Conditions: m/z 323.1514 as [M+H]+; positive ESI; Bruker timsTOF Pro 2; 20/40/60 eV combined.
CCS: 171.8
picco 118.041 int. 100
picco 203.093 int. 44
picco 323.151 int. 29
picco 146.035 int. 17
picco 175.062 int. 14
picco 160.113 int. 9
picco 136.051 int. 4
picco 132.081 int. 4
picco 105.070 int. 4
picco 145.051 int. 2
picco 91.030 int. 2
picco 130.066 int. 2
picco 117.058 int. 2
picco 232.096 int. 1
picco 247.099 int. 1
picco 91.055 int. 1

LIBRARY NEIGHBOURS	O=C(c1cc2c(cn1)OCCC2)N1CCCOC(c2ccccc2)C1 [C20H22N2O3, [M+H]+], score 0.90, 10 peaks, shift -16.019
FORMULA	C18H18N4O2
FRAGMENTS	203.093 C10H11N4O+, 175.062 C8H7N4O+, 160.113 C11H14N+, 146.035 C7H4N3O+, 132.081 C9H10N+, 118.041 C6H4N3+, 105.070 C8H9+
SMILES	O=C(c1ccc2nc[nH]c2n1)N1CCCOC(c2ccccc2)C1
NAME	4-{3H-imidazo[4,5-b]pyridine-5-carbonyl}-2-phenyl-1,4-oxazepane
